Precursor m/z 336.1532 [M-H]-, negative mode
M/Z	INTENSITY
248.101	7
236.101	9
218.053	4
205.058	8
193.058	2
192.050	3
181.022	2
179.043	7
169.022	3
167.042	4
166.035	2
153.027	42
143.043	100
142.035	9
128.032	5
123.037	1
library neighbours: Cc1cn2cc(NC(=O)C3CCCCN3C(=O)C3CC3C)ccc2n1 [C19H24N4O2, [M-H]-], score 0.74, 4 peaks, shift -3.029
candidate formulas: C17H21F2N3O2 (+0.9 ppm), C11H23N5O7 (+2.2 ppm), C16H26ClF2NO2 (-4.6 ppm); 38 CHNOPSFCl formulas within 10 ppm
formula: C17H21F2N3O2
smiles: CC(=O)Nc1cc(F)c(F)cc1NC(=O)C1CCN(C2CC2)CC1
instrument: Bruker timsTOF Pro 2
collision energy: 60 eV
ccs: 182.3
